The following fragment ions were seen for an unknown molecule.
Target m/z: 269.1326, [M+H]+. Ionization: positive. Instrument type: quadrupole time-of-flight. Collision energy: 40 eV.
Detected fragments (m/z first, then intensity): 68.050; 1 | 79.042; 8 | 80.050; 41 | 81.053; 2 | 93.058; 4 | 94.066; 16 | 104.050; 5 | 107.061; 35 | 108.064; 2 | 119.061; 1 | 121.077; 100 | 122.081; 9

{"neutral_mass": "268.1245", "precursor_ion": "C13H21N2O2S+", "formula": "C13H20N2O2S", "groups": "sulfonamide; pyridine", "smiles": "CN(Cc1ccncc1)S(=O)(=O)CCC1CCC1"}
